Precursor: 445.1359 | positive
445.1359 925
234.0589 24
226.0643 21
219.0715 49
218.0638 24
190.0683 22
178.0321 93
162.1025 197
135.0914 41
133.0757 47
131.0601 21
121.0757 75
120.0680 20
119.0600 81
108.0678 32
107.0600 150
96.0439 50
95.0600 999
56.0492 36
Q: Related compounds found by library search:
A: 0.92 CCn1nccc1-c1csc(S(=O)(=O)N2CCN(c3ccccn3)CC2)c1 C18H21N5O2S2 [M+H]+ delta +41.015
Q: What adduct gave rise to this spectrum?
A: [M+H]+
Q: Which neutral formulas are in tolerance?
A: C21H24N4O3S2 (-0.8 ppm), C26H21ClF4 (+4.1 ppm), C13H22F6N4O4S (+4.6 ppm); 146 CHNOPSFCl formulas within 5 ppm
Q: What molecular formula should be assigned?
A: C21H24N4O3S2
Q: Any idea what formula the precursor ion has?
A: C21H25N4O3S2+
Q: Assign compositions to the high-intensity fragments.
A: 219.0715 C12H13NOS+; 178.0321 C9H8NOS+; 162.1025 C9H12N3+; 121.0757 C7H9N2+; 119.0600 C7H7N2+; 107.0600 C6H7N2+; 96.0439 C5H6NO+; 95.0600 C5H7N2+
Q: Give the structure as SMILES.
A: O=S(=O)(c1ccc(-c2cnc(C3CCCC3)o2)s1)N1CCN(c2ccccn2)CC1
Q: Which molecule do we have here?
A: 1-{[5-(2-CYCLOPENTYL-1,3-OXAZOL-5-YL)THIOPHEN-2-YL]SULFONYL}-4-(PYRIDIN-2-YL)PIPERAZINE
Q: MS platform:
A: Orbitrap ID-X
Q: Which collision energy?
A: stepped or merged NCE 20/45/60
